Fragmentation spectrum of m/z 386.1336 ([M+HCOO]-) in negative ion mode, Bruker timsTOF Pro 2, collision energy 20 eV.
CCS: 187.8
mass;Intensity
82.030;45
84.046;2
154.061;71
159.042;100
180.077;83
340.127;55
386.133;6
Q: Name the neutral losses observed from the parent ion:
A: CH2O2 (formic acid from the adduct) to 340.127
Q: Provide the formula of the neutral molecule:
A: C16H18F3N3O2
Q: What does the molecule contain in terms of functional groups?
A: urea, benzene ring, trifluoromethyl
Q: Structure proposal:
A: Cc1cc(CNC(=O)NC(C)Cc2ccc(C(F)(F)F)cc2)no1
